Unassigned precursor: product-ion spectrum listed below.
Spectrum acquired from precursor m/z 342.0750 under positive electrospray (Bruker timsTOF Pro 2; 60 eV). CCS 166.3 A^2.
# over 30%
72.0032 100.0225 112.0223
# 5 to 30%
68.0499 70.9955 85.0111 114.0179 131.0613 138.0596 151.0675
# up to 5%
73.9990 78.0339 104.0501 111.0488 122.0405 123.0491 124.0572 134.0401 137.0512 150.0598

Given [M+H]+, one obtains M = 342.0750 - 1.0073 = 341.0677 Da.
Elemental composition C14H16FN3O2S2 (+2.7 ppm, RDBE 8), picked from 95 formulas within 10 ppm.
Formulas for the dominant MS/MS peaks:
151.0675 C8H8FN2+, loss of C6H9NO2S2
124.0572 C7H7FN+, loss of C7H10N2O2S2
72.0032 C3H4S+, loss of C11H13FN3O2S
70.9955 C3H3S+, loss of C11H14FN3O2S
Possible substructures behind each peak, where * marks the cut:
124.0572 *CNc1ccc(F)c(*)c1
The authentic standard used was 2-(2-fluoro-5-{[(4-methyl-1,3-thiazol-2-yl)methyl]amino}phenyl)-1lambda6,2-thiazolidine-1,1-dione, C14H16FN3O2S2, SMILES Cc1csc(CNc2ccc(F)c(N3CCCS3(=O)=O)c2)n1.
